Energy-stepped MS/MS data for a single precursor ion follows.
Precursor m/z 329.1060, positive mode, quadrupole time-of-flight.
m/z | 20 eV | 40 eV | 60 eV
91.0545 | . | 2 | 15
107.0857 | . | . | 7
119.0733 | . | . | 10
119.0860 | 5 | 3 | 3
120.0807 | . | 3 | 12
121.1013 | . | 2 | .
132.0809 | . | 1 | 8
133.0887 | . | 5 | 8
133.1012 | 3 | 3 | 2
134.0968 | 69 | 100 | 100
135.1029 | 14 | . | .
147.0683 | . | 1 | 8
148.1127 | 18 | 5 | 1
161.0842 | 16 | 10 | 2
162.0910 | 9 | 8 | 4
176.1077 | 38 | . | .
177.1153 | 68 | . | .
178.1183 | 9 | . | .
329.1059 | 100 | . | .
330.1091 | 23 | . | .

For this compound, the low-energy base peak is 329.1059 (C18H18ClN2O2+) and the high-energy base peak is 134.0968 (C9H12N+).
Adduct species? [M+H]+
Formula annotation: C18H17ClN2O2
Structure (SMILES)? N(C(=O)COc1ccc(C#N)cc1Cl)c1c(C)cc(C)cc1C
Exam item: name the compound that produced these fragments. 2-(2-chloro-4-cyanophenoxy)-N-(2,4,6-trimethylphenyl)acetamide
